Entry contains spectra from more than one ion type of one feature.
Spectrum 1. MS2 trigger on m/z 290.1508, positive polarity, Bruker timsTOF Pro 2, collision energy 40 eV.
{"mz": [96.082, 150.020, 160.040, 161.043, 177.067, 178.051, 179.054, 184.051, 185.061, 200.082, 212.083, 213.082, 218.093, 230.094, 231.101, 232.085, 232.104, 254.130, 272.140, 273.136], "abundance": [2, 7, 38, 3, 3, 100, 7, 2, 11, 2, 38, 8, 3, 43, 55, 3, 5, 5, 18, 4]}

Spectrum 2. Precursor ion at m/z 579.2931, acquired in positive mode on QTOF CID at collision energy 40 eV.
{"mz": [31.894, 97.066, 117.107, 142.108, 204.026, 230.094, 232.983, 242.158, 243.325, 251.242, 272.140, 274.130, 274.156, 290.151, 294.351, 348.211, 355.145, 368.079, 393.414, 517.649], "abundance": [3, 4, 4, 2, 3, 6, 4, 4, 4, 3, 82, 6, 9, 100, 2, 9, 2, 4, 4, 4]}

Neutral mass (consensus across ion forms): 289.1435 from 290.1508 as [M+H]+; 289.1429 from 579.2931 as [2M+H]+
- Which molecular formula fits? C15H19N3O3
- Product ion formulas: from the [M+H]+ precursor, 272.140 C15H18N3O2+, 230.094 C12H12N3O2+, 212.083 C12H10N3O+, 178.051 C9H8NO3+, 160.040 C9H6NO2+
- Output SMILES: NC12CCC1CN(C(=O)c1coc3c1C(=O)NCCC3)C2
- Known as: rac-3-[(1R,5S)-1-amino-3-azabicyclo[3.2.0]heptane-3-carbonyl]-4H,5H,6H,7H,8H-furo[3,2-c]azepin-4-one
